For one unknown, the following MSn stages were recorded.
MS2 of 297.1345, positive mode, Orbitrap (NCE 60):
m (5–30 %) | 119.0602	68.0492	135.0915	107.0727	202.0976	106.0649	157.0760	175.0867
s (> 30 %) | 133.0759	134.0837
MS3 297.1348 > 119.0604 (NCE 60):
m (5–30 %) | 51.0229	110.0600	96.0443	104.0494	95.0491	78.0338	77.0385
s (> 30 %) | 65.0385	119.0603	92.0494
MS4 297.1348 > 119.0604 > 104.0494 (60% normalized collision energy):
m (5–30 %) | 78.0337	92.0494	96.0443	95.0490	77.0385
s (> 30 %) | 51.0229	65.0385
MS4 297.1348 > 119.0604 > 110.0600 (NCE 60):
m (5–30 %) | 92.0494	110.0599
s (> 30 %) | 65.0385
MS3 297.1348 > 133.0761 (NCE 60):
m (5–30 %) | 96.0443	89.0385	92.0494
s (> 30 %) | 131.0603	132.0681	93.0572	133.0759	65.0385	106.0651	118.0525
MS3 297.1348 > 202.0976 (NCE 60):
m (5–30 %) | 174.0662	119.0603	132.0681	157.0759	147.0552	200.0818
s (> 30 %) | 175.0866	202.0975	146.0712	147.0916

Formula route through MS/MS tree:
C16H17N4O2+ -(C9H10N2O2)-> C7H7N2+ -(HN)-> C7H6N+
C16H17N4O2+ -(C8H8N2O2)-> C8H9N2+
C16H17N4O2+ -(C5H5NO)-> C11H12N3O+
Question: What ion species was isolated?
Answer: [M+H]+
Question: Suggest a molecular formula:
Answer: C16H16N4O2
Question: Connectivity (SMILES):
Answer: O=C(c1cc(=O)[nH]c(C2CC2)n1)N1CCCc2ncccc21
